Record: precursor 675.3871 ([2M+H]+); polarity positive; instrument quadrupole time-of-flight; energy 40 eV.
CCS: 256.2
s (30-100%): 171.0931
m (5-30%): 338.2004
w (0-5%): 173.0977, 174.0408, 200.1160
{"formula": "C19H23N5O", "fragments": "338.2004 C19H24N5O+, 171.0931 C11H11N2+", "groups": "secondary amine; benzene ring; pyrazole", "smiles": "Cc1nn(-c2ccccc2)cc1CNCC1CCOC1c1cn[nH]c1"}
